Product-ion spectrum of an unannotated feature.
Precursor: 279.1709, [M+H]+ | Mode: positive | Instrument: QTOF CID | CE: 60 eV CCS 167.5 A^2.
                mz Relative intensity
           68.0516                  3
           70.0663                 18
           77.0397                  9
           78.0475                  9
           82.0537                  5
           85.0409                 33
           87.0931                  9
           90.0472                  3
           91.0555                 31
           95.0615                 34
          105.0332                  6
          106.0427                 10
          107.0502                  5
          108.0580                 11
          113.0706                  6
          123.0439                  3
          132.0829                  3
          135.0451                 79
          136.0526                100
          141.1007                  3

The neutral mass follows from [M+H]+ as 279.1709 - 1.0073 = 278.1636 Da.
With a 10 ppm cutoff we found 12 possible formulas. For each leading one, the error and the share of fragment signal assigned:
C15H22N2O3 +2.1 ppm, 99%
C10H23ClN6O +5.2 ppm, 73%
C9H23N6O2P +5.8 ppm, 66%
C8H19FN8O2 +7.6 ppm, 75%
Fragments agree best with C15H22N2O3, which has 6 rings plus double bonds and a +2.1 ppm error.
Subformula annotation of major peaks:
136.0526 C8H8O2+, loss of C7H15N2O
135.0451 C8H7O2+, loss of C7H16N2O
108.0580 C7H8O+, loss of C8H15N2O2
106.0427 C7H6O+, loss of C8H17N2O2
95.0615 C5H7N2+, loss of C10H16O3
91.0555 C7H7+, loss of C8H16N2O3
85.0409 C3H5N2O+, loss of C12H18O2
77.0397 C6H5+, loss of C9H18N2O3; phenyl
70.0663 C4H8N+, loss of C11H15NO3; pyrrolinium (proline/pyrrolidine immonium)
The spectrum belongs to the C15H22N2O3 compound c1(OC)cc(C)ccc1OCCC(=O)N1CCC(N)C1.
